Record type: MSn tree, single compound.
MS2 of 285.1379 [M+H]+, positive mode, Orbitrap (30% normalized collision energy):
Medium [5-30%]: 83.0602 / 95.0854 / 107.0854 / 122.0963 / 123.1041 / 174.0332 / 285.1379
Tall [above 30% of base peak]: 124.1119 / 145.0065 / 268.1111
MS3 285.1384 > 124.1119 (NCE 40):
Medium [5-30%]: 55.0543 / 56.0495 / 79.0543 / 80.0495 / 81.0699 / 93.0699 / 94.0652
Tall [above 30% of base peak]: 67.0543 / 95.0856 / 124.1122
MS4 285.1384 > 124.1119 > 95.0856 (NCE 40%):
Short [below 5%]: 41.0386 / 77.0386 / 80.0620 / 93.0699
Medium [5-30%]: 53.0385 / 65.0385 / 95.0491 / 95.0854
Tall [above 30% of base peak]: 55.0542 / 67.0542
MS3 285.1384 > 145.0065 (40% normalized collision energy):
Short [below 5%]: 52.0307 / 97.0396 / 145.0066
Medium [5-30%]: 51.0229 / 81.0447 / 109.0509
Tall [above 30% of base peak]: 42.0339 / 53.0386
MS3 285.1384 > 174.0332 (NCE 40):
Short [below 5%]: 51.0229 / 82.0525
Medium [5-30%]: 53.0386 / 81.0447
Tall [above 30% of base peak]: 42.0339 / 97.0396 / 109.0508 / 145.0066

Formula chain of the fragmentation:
C12H21N4O2S+ -(C4H7N3O2S)-> C8H14N+ -(CH3N)-> C7H11+
C12H21N4O2S+ -(C8H16N2)-> C4H5N2O2S+
C12H21N4O2S+ -(C7H13N)-> C5H8N3O2S+
1. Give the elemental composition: C12H20N4O2S
2. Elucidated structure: Cc1[nH]ncc1S(=O)(=O)N1CC2CCCC(N)C2C1
